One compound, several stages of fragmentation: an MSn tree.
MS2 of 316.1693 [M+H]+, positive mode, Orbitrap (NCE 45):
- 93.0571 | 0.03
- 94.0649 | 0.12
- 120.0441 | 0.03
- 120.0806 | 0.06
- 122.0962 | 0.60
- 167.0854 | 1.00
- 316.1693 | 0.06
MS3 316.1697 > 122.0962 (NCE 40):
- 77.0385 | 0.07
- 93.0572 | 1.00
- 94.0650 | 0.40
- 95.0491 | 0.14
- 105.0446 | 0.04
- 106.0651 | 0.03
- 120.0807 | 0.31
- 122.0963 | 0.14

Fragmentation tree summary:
C22H22NO+ -(C14H10O)-> C8H12N+
formula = C22H21NO
smiles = CCN(C(=O)Cc1ccc(-c2ccccc2)cc1)c1ccccc1
